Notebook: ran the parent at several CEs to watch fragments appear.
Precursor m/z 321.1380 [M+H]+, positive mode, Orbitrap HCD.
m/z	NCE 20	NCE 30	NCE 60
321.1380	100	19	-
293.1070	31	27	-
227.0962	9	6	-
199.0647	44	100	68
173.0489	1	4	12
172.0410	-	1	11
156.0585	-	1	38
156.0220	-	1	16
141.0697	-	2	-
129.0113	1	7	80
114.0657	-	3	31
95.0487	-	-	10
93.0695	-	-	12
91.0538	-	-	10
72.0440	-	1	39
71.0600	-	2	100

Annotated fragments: 293.1070 C13H17N4O2S+, 199.0647 C7H11N4OS+, 173.0489 C5H9N4OS+, 172.0410 C5H8N4OS+, 156.0585 C6H10N3S+, 156.0220 C5H6N3OS+, 95.0487 C6H7O+, 93.0695 C7H9+
Elemental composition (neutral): C15H20N4O2S
2D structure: CCOc1nc(SCCOc2ccccc2)nc(N(C)C)n1
